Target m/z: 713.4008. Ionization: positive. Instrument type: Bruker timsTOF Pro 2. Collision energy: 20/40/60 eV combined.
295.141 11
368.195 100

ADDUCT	[2M+Na]+
FORMULA	C19H27N3O3
FRAGMENTS	368.195 C19H27N3NaO3+; 295.141 C16H20N2NaO2+
GROUPS	amide; alcohol; tertiary amine; benzene ring; piperidine
SMILES	CNC(=O)CC1(O)CCCN(CC(=O)N2CCCc3ccccc32)C1
NAME	2-{3-hydroxy-1-[2-oxo-2-(1,2,3,4-tetrahydroquinolin-1-yl)ethyl]piperidin-3-yl}-N-methylacetamide
